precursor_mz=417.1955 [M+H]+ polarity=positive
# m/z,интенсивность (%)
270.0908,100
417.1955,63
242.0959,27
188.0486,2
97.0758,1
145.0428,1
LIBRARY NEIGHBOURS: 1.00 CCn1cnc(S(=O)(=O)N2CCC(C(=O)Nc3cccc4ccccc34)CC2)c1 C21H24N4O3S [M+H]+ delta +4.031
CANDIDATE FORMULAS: C21H28N4O3S (0.0 ppm), C16H31F3N4OS2 (-2.2 ppm), C18H29FN4O4S (-2.7 ppm), C12H29ClN8O6 (-3.9 ppm), C18H27ClF2N6O (-5.0 ppm); 61 CHNOPSFCl formulas within 5 ppm
FORMULA: C21H28N4O3S
PRECURSOR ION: C21H29N4O3S+
FRAGMENTS: 270.0908 C11H16N3O3S+, 242.0959 C10H16N3O2S+
SMILES: CCn1cnc(S(=O)(=O)N2CCC(C(=O)Nc3cccc4c3CCCC4)CC2)c1
INSTRUMENT: Orbitrap ID-X
COLLISION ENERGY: NCE 20%
